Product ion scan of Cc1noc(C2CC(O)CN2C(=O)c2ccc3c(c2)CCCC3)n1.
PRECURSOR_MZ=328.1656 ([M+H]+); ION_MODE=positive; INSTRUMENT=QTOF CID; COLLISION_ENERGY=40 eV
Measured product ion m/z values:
> 30 %: 159.0813 [C11H11O+]. 5–30 %: 91.0548 [C7H7+] 131.0863 [C10H11+]. ≤ 5 %: 116.0629 [C9H8+] 129.0707 [C10H9+].
